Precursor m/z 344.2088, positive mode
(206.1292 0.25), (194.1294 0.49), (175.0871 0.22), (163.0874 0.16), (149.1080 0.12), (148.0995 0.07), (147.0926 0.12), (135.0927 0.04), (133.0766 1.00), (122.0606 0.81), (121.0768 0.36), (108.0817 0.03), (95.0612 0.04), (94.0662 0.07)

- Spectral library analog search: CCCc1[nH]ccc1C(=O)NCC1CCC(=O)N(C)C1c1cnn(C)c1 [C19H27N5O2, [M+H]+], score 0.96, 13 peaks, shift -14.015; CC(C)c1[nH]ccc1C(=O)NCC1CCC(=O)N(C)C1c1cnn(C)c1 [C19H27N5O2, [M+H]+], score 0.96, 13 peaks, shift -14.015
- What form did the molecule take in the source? [M+H]+
- What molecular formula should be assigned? C18H25N5O2
- Structure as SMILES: C1CC(=O)N(C)C(c2cnn(C)c2)C1CNC(=O)c1cc[nH]c1CC
- Instrument: Bruker timsTOF Pro 2
- Collision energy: 40 eV
- CCS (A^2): 186.9
